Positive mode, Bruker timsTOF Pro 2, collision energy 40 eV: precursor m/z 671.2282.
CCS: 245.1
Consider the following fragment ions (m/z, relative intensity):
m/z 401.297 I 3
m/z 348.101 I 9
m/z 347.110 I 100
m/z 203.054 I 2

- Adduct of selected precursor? [2M+Na]+
- Exact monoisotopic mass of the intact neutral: 324.1198
- Write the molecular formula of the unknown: C15H15F3N4O
- What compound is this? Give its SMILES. O=C(Cn1cc(-c2ccccc2)nn1)N(CC(F)(F)F)C1CC1
- Compound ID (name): N-cyclopropyl-2-(4-phenyl-1H-1,2,3-triazol-1-yl)-N-(2,2,2-trifluoroethyl)acetamide
